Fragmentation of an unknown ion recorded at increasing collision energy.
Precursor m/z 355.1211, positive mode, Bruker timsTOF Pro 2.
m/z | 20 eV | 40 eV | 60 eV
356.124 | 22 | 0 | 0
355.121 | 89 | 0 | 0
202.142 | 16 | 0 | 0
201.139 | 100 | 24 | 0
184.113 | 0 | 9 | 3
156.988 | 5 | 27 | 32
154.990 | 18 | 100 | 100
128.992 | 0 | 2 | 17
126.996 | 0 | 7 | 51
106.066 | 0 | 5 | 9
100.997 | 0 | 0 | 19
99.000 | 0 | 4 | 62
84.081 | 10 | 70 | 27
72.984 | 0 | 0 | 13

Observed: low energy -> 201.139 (C13H17N2+) base peak; high energy -> 154.990 (C7H4ClO2+) base peak.
Question: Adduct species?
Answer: [M+H]+
Question: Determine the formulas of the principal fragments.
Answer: 201.139 C13H17N2+, 154.990 C7H4ClO2+, 126.996 C6H4ClO+, 99.000 C5H4Cl+, 84.081 C5H10N+
Question: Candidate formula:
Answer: C20H19ClN2O2
Question: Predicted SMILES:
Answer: O=C(c1cc(Cl)ccc1O)N1CCC(c2c[nH]c3ccccc23)CC1
